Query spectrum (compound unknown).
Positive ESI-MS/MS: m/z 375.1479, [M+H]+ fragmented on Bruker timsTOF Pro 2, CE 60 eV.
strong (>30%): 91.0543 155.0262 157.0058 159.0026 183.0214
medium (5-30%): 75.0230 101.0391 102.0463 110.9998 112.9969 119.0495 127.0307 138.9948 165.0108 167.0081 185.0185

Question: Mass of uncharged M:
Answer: 374.1397
Question: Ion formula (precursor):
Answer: C20H24ClN2O3+
Question: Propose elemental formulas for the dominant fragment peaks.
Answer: 183.0214 C9H8ClO2+, 165.0108 C9H6ClO+, 157.0058 C7H6ClO2+, 155.0262 C8H8ClO+, 138.9948 C7H4ClO+, 110.9998 C6H4Cl+, 91.0543 C7H7+, 75.0230 C6H3+
Question: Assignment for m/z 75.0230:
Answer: C6H3+
Question: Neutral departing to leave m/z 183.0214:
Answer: C11H16N2O
Question: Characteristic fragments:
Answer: 91.0543 = benzyl/tropylium
Question: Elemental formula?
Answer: C20H23ClN2O3
Question: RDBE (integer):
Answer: 10
Question: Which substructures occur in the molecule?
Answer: amide; secondary amine; benzene ring; aryl chloride
Question: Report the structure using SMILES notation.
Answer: CCCC(=O)Nc1cccc(CNCc2cc(Cl)c3c(c2)OCCO3)c1
